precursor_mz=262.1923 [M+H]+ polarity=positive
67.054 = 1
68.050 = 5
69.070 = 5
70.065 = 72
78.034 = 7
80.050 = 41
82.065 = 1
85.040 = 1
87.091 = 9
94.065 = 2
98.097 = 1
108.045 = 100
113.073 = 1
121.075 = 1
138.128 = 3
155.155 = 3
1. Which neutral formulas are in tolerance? C12H24FN3O2 (-0.9 ppm), C13H28NO2P (-2.8 ppm), C15H23N3O (+3.5 ppm), C14H28ClNO (-3.5 ppm), C12H27N3OS (-9.4 ppm); 6 CHNOPSFCl formulas within 10 ppm
2. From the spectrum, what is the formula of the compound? C15H23N3O
3. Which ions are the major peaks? 108.045 C6H6NO+; 87.091 C4H11N2+; 80.050 C5H6N+; 78.034 C5H4N+; 70.065 C4H8N+
4. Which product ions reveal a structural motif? 70.065 = pyrrolinium (proline/pyrrolidine immonium)
5. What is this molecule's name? N-(1-cyclopentylpyrrolidin-3-yl)-3-methyl-1H-pyrrole-2-carboxamide
6. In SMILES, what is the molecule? Cc1cc[nH]c1C(=O)NC1CCN(C2CCCC2)C1
7. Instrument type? Bruker timsTOF Pro 2
8. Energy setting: 60 eV
9. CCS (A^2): 163.2
